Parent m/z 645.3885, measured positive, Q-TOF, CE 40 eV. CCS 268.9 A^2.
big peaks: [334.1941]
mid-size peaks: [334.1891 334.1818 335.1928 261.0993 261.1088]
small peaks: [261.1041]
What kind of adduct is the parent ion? [2M+Na]+. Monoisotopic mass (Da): 311.1998. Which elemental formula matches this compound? C19H25N3O. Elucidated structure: CCN(CC)C(CNC(=O)c1cccc(C)n1)c1ccccc1. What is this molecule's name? N-[2-(diethylamino)-2-phenylethyl]-6-methylpyridine-2-carboxamide.
